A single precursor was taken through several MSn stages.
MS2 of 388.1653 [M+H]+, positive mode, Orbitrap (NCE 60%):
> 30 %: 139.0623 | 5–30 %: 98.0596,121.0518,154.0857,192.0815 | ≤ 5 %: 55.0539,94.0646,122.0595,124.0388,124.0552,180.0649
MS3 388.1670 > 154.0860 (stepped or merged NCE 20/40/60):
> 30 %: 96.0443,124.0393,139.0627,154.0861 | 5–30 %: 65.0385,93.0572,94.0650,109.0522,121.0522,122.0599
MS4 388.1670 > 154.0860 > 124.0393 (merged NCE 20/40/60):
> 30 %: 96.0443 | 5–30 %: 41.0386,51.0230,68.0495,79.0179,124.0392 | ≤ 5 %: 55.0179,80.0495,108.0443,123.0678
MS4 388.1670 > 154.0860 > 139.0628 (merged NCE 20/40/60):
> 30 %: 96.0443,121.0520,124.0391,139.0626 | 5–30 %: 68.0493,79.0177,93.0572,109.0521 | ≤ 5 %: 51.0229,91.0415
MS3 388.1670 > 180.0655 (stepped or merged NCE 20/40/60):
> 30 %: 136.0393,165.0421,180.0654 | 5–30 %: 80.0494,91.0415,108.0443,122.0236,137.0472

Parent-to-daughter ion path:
C20H23FN3O4+ -(C12H11FN2O2)-> C8H12NO2+ -(C2H6)-> C6H6NO2+
C20H23FN3O4+ -(C12H11FN2O2)-> C8H12NO2+ -(CH3)-> C7H9NO2+
C20H23FN3O4+ -(C11H13FN2O)-> C9H10NO3+
- What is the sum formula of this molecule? C20H22FN3O4
- Connectivity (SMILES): COc1cccc(NC(=O)NCC2CC(=O)N(c3ccc(F)cc3)C2)c1OC
